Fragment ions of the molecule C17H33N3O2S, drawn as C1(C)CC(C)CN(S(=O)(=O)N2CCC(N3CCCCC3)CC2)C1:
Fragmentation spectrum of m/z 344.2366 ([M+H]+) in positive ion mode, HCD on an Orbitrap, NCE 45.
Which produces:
mz        Intensity Annotation
82.065    17        C5H8N+
83.085    8         C6H11+
84.081    47        C5H10N+
105.033   14
112.112   49        C7H14N+
131.086   48
137.071   52
148.043   25        C5H10NO2S+
167.154   17        C10H19N2+
174.091   60
176.074   19        C7H14NO2S+
177.069   22        C6H13N2O2S+
205.100   37        C8H17N2O2S+
217.100   9         C9H17N2O2S+
231.116   100       C10H19N2O2S+
259.148   33        C12H23N2O2S+
